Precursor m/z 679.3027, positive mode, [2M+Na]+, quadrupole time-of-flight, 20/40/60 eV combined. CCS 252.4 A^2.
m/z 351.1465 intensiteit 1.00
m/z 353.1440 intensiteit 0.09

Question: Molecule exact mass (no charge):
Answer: 328.1569
Question: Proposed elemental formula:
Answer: C14H24N4O3S
